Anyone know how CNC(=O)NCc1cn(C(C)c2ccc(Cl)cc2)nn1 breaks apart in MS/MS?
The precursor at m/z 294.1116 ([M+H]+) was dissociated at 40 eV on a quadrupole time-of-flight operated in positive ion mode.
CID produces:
139.0314 100
103.0548 63
99.0672 25
82.0408 11
77.0391 7
